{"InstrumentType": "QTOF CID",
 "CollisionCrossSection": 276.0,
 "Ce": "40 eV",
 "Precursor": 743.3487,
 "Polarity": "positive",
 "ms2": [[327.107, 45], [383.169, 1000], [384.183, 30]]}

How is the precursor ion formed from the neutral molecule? [2M+Na]+. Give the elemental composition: C18H24N4O4. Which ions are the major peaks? 383.169 C18H24N4NaO4+.
